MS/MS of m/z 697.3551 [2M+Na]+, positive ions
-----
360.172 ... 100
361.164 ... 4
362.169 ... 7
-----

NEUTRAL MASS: 337.1824
FORMULA: C17H27N3O2S
RDBE: 6
INSTRUMENT: Bruker timsTOF Pro 2
COLLISION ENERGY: 40 eV
CCS: 269.7
